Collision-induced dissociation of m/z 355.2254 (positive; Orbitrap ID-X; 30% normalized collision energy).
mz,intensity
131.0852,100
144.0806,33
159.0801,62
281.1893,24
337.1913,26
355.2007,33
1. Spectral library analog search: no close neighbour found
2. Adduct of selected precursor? [M+H]+
3. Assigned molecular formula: C23H30O3
